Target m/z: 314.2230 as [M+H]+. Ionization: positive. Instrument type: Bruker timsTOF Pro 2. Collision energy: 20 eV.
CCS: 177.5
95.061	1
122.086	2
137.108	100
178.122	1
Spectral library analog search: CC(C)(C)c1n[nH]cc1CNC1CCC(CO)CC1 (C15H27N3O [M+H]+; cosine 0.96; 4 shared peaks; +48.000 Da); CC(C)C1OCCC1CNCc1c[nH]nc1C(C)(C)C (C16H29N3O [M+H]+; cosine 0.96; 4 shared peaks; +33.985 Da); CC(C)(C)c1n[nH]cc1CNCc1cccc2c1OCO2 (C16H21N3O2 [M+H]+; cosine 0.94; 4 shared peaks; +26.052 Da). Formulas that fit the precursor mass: C11H29ClFN7 (+0.1 ppm), C19H27N3O (+1.0 ppm), C18H32ClNO (-4.8 ppm), C12H24FN9 (+5.9 ppm); 11 CHNOPSFCl formulas within 10 ppm. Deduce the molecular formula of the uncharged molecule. C19H27N3O. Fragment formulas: 137.108 C8H13N2+. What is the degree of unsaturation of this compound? 8. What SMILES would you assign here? CC(C)(C)c1n[nH]cc1CNCC1CCOC1c1ccccc1.
